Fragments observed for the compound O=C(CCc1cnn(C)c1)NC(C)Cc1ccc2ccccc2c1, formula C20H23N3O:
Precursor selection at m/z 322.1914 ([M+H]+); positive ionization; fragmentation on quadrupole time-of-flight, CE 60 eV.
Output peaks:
SMALL | 109.0760 [C6H9N2+] 153.0703 [C12H9+]
MEDIUM | 95.0605 [C5H7N2+] 115.0545 128.0625 [C10H8+] 129.0694 [C10H9+] 154.0781 [C12H10+]
LARGE | 141.0704 [C11H9+]
Ion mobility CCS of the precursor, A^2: 169.5
